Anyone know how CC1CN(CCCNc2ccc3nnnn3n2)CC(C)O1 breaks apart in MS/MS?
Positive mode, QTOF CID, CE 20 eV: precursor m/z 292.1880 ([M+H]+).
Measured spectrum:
95.060	18
123.092	32	C7H11N2+
126.092	16	C7H12NO+
128.108	100	C7H14NO+
142.123	27	C8H16NO+
151.098	22
154.123	17	C9H16NO+
292.188	16	C13H22N7O+
Collision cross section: 163.5
